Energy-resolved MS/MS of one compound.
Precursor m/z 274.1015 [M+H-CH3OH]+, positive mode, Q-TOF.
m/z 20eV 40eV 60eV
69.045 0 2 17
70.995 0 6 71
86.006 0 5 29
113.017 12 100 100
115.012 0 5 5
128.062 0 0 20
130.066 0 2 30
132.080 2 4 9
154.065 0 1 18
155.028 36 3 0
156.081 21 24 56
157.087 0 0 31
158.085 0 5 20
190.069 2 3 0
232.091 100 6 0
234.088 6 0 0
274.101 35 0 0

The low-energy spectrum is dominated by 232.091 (C12H14N3S+), the high-energy spectrum by 113.017 (C4H5N2S+).
1. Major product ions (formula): 232.091 C12H14N3S+, 155.028 C6H7N2OS+, 130.066 C9H8N+, 113.017 C4H5N2S+, 86.006 C3H4NS+
2. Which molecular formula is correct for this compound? C15H19N3O2S
3. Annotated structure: COC(C)c1cccc(NCc2csc(NC(C)=O)n2)c1
4. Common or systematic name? N-[4-({[3-(1-methoxyethyl)phenyl]amino}methyl)-1,3-thiazol-2-yl]acetamide
